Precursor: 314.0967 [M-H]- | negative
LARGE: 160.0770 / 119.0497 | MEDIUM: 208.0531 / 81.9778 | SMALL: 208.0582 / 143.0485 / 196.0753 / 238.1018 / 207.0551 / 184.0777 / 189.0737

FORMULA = C16H17N3O2S
FRAGMENTS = 160.0770 C10H10NO-, 143.0485 C10H7O-, 119.0497 C8H7O-
RDBE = 10
GROUPS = urea, benzene ring, furan, thiazole
SMILES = Cc1cnc(CNC(=O)NC(C)c2cc3ccccc3o2)s1
INSTRUMENT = Bruker timsTOF Pro 2
COLLISION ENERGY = 20/40/60 eV combined
CCS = 178.8
